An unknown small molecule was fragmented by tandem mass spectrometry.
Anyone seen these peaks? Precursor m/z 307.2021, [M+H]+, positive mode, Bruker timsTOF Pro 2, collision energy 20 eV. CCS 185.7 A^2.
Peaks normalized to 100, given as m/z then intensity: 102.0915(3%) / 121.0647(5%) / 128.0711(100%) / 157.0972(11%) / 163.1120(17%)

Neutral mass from [M+H]+: 307.2021 - 1.0073 = 306.1948 Da.
Neutral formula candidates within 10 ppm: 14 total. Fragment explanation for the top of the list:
C17H26N2O3 +1.6 ppm, 100%
C14H27FN2O4 -2.2 ppm, 84%
C10H23FN8O2 +6.6 ppm, 96%
Chosen: C17H26N2O3. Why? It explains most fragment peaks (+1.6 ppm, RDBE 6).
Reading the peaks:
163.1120 C11H15O+, loss of C6H12N2O2
157.0972 C7H13N2O2+, loss of C10H14O
128.0711 C6H10NO2+, loss of C11H17NO
121.0647 C8H9O+, loss of C9H18N2O2
Pretty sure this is CCCOc1ccc(CNC(=O)N2CCCC2CO)c(C)c1 - formula checks out as C17H26N2O3.
